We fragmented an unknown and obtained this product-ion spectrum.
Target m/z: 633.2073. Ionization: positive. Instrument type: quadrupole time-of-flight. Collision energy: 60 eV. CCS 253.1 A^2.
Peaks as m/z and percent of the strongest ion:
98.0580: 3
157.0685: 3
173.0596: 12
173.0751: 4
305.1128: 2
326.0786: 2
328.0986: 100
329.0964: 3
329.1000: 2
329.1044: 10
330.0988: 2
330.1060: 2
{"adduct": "[2M+Na]+", "precursor_ion": "C32H38N2NaO6S2+", "fragments": "328.0986 C16H19NNaO3S+", "formula": "C16H19NO3S", "rdbe": "8", "groups": "methoxy; sulfonamide; benzene ring", "smiles": "COc1ccc(S(=O)(=O)NC2CCCC2)c2ccccc12"}
